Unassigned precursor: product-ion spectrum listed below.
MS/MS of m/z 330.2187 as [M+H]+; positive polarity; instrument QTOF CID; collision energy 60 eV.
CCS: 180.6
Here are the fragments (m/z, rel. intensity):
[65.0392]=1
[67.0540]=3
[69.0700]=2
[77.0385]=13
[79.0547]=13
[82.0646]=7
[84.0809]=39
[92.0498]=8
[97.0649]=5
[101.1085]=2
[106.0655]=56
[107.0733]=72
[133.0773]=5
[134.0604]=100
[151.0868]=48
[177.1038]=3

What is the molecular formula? C19H27N3O2
SMILES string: CCC1CC1C(=O)N1CCC(NC(=O)Cc2cncc(C)c2)CC1
